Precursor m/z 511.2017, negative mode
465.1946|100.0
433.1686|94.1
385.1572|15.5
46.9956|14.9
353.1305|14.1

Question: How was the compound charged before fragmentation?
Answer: [M+HCOO]-
Question: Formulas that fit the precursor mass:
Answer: C17H31F5N4O3S (-0.4 ppm), C25H30N4O3S (-0.8 ppm), C12H29F3N10O4S (-2.4 ppm); 114 CHNOPSFCl formulas within 5 ppm
Question: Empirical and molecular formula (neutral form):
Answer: C25H30N4O3S
Question: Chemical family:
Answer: Carboxylic acids and derivatives / Amino acids, peptides, and analogues
Question: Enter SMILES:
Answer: COC(=O)C(CCSC)NC(=O)c1ccc(CNCc2cnc[nH]2)cc1-c1ccccc1C
Question: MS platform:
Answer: Orbitrap ID-X
Question: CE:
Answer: NCE 15/20/60 merged
